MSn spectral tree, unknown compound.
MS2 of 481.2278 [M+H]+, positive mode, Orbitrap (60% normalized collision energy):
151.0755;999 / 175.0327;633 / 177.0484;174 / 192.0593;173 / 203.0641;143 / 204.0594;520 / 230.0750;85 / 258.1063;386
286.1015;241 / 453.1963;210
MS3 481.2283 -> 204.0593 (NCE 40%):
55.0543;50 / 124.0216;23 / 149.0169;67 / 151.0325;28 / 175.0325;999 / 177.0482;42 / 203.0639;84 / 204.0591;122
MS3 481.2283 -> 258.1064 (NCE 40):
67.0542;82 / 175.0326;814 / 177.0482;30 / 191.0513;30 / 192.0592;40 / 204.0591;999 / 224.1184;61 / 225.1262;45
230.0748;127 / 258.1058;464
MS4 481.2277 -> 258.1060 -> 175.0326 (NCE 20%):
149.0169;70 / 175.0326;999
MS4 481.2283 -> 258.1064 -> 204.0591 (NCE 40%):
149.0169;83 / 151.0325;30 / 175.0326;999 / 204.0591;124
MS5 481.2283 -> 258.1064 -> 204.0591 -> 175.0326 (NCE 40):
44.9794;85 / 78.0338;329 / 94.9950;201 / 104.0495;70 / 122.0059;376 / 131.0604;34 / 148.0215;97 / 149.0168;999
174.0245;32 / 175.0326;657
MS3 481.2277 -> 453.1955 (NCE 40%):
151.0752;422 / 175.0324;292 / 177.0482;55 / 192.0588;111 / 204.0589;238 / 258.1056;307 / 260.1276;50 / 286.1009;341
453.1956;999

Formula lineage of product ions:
C26H33N4O3S+ -(C16H23NO3)-> C10H10N3S+
C26H33N4O3S+ -(C12H17NO3)-> C14H16N3S+ -(C5H9N)-> C9H7N2S+
C26H33N4O3S+ -(C12H17NO3)-> C14H16N3S+ -(C4H6)-> C10H10N3S+ -(CH3N)-> C9H7N2S+
C26H33N4O3S+ -(C2H4)-> C24H29N4O3S+
formula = C26H32N4O3S
smiles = COc1cc(CNC(=O)C2CCN(c3nc(C4CCC4)nc4csc(C)c34)CC2)cc(OC)c1
name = 1-{2-CYCLOBUTYL-5-METHYLTHIENO[3,4-D]PYRIMIDIN-4-YL}-N-[(3,5-DIMETHOXYPHENYL)METHYL]PIPERIDINE-4-CARBOXAMIDE
